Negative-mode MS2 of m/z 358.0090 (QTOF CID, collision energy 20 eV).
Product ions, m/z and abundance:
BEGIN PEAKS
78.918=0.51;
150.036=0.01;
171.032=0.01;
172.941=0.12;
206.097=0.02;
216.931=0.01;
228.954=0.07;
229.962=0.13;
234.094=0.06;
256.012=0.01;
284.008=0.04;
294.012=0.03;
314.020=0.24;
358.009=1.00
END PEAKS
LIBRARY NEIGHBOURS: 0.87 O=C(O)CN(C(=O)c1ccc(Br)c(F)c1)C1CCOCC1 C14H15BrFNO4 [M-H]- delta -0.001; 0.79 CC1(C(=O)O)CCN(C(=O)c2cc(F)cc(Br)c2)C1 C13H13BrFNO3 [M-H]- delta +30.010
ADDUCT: [M-H]-
FORMULA: C14H15BrFNO4
FRAGMENTS: 314.020 C13H14BrFNO2-; 229.962 C8H6BrFNO-; 78.918 Br-
DIAGNOSTIC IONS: 78.918 = bromide
SMILES: O=C(O)CN(C(=O)c1cc(F)cc(Br)c1)C1CCOCC1
